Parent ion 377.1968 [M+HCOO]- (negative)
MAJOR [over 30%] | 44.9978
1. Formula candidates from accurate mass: C18H30F2OS (+0.2 ppm), C20H28O4 (-0.5 ppm), C13H28N6O2S (-2.6 ppm), C17H29FO5 (-3.9 ppm), C21H24N4 (-4.5 ppm); 14 CHNOPSFCl formulas within 5 ppm
2. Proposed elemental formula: C20H28O4
3. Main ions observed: 44.9978 CHO2-
4. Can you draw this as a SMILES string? C1CC2(CO)C(=O)OC3C2C(C)(C1)C1CCC2CC1(CC2=C)C3O
5. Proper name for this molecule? 7beta,18-Dihydroxykaurenolide
6. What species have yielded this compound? Gibberella fujikuroi, Fusarium fujikuroi
7. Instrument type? Orbitrap ID-X
8. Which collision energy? NCE 60
